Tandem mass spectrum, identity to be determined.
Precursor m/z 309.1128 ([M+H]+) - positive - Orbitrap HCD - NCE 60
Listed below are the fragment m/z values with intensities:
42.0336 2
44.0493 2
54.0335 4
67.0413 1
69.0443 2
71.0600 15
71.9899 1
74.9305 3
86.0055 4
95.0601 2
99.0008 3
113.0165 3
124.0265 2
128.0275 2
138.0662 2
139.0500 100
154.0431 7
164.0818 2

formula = C12H16N6O2S
smiles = COc1nn(C)cc1C(=O)NC1CN(c2nnc(C)s2)C1
